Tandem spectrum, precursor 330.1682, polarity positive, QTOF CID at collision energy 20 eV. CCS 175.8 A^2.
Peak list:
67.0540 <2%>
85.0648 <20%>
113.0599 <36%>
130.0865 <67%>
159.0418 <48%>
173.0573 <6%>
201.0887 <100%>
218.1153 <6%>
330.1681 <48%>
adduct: [M+H]+
formula: C17H22F3NO2
smiles: CC(C)C(NC(=O)C1CCOCC1)c1cccc(C(F)(F)F)c1
